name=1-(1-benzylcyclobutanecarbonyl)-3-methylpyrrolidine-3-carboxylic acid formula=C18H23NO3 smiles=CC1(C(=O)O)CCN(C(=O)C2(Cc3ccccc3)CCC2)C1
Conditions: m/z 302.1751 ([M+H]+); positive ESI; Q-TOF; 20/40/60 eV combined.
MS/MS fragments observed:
84.0815 3 C5H10N+
91.0549 100 C7H7+
115.0550 5 C9H7+
117.0708 8 C9H9+
144.1024 3
145.1019 69 C11H13+
155.0937 3 C8H13NO2+
173.0970 5 C12H13O+
211.1207 3 C11H17NO3+
302.1752 70 C18H24NO3+
